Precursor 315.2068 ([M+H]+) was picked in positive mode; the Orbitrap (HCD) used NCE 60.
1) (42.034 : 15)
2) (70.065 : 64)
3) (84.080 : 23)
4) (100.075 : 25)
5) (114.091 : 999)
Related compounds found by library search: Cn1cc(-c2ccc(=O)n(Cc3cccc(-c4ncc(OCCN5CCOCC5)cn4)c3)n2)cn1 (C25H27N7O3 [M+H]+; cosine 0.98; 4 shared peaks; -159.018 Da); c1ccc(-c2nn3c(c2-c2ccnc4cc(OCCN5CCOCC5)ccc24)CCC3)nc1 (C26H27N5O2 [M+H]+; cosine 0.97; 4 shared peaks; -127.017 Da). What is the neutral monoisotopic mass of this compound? 314.1994. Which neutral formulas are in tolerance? C19H26N2O2 (+0.3 ppm), C11H28ClFN6O (-0.6 ppm), C9H24F2N8O2 (+1.6 ppm), C16H30ClF3 (+2.3 ppm); 11 CHNOPSFCl formulas within 5 ppm. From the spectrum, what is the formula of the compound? C19H26N2O2. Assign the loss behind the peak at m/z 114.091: C13H15NO. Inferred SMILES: CC(C(=O)Nc1c2c(cc3c1CCC3)CCC2)N1CCOCC1.
